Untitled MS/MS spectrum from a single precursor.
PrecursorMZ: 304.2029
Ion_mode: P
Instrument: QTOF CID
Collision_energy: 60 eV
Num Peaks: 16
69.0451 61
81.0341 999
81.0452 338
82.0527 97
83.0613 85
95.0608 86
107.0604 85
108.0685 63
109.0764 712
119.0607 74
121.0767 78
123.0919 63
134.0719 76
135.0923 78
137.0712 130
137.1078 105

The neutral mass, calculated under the [M+H]+ assumption, is 304.2029 - 1.0073 = 303.1956 Da.
Filtering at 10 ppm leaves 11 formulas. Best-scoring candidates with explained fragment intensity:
C14H26FN3O3 -0.6 ppm, 81%
C17H25N3O2 +3.1 ppm, 97%
C14H29N3O2S -8.0 ppm, 81%
C10H22FN9O +8.2 ppm, 92%
Scoring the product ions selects C17H25N3O2 (mass error +3.1 ppm, RDBE 7).
Annotated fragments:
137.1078 C8H13N2+, loss of C9H13NO2
137.0712 C7H9N2O+, loss of C10H17NO
109.0764 C6H9N2+, loss of C11H17NO2
81.0452 C4H5N2+, loss of C13H21NO2
81.0341 C5H5O+, loss of C12H21N3O
Product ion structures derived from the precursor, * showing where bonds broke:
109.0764 *C(*)c1nccn1CC
81.0452 *Cn1ccnc1*
81.0341 *Cc1ccco1
Everything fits c1coc(CCC(C)NC2CCOC2c2nccn2CC)c1, a C17H25N3O2 molecule.
